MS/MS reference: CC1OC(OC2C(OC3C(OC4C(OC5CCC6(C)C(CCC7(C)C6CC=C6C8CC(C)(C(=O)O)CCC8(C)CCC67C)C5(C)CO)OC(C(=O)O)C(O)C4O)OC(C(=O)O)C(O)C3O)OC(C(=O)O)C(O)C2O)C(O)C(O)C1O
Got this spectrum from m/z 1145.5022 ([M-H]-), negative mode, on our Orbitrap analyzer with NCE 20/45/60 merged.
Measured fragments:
71.0135:44 72.9927:100 85.0291:32 99.0083:20 113.0242:76 133.0138:21 321.0807:42 339.0902:18
